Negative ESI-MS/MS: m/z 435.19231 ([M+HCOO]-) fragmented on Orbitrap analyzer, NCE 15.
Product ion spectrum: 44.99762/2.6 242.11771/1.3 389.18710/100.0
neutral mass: 390.1943
candidate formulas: C24H26N2O3 (-0.6 ppm), C20H30F3O2P (+1.4 ppm), C17H31F4O3P (-1.5 ppm), C17H26N8OS (-2.4 ppm); 38 CHNOPSFCl formulas within 5 ppm
formula: C24H26N2O3
fragments: 389.18710 C24H25N2O3-
groups: amide, benzene ring, pyridine
smiles: c1c(OCc2ccc(C)cc2)c(=O)cc(C)n1CC(=O)NCCc1ccccc1
